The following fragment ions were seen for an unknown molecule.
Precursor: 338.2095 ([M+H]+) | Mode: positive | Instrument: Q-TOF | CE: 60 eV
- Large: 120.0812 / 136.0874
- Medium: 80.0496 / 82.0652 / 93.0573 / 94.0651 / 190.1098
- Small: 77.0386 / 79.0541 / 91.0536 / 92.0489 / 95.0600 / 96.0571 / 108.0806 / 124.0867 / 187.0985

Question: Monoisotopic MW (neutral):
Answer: 337.2015
Question: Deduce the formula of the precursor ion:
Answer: C18H24N7+
Question: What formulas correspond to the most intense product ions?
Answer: 136.0874 C7H10N3+, 120.0812 C8H10N+, 93.0573 C6H7N+
Question: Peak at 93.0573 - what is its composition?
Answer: C6H7N+
Question: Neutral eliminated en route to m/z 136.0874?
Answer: C11H14N4
Question: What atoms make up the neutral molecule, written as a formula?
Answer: C18H23N7
Question: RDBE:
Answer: 11
Question: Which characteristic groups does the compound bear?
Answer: aniline nitrogen; pyridine; pyrazole
Question: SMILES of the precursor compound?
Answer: n1nc2n(c1Cn1cc(NC(C)c3ccncc3C)cn1)CCCC2
